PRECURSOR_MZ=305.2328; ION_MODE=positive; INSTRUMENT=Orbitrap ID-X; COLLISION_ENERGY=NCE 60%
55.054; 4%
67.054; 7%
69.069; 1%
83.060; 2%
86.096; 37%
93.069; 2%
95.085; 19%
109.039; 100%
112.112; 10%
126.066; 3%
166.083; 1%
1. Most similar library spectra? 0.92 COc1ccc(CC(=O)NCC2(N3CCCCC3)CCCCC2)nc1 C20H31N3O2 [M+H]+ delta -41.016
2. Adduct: [M+H]+
3. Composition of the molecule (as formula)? C17H28N4O
4. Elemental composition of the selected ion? C17H29N4O+
5. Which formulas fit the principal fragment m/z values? 112.112 C7H14N+; 109.039 C5H5N2O+; 95.085 C7H11+; 86.096 C5H12N+; 67.054 C5H7+
6. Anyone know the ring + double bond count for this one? 6
7. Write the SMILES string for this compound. Cc1[nH]ncc1C(=O)NCC1(N2CCCCC2)CCCCC1
